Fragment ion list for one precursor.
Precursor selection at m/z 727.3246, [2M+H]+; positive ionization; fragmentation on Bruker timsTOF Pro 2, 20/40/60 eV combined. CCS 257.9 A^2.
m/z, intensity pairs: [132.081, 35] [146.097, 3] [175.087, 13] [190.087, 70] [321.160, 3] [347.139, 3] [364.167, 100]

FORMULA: C21H21N3O3
SMILES: Cc1ccc2[nH]c(C(=O)NC(C)c3cccc(N4CCOC4=O)c3)cc2c1
NAME: 5-methyl-N-{1-[3-(2-oxo-1,3-oxazolidin-3-yl)phenyl]ethyl}-1H-indole-2-carboxamide
